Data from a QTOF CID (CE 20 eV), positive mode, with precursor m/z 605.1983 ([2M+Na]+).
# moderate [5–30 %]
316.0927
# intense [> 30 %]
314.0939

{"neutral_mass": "291.1041", "formula": "C14H17N3O2S"}
